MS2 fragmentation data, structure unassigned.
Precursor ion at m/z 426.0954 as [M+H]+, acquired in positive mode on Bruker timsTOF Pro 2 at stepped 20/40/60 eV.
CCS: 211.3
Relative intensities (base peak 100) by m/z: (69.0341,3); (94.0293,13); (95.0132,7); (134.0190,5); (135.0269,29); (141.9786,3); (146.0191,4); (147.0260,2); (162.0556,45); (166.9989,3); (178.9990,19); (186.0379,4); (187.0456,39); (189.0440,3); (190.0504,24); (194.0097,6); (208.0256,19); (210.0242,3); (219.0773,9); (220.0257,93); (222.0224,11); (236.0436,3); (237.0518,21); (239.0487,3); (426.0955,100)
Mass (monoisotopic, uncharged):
425.0868
What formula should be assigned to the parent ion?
C21H20N3O3S2+
Formula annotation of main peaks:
220.0257 C11H10NS2+, 190.0504 C10H8NO3+, 162.0556 C9H8NO2+
Note: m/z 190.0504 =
C10H8NO3+
Q: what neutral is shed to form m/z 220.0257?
C10H10N2O3
Deduce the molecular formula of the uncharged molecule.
C21H19N3O3S2
How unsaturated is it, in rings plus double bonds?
14
Functional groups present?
amide; furan; thiophene; thiazole
Proposed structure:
Cc1nc(-c2cc3c(s2)CCN(C(=O)Cc2nc(-c4ccco4)oc2C)C3)cs1
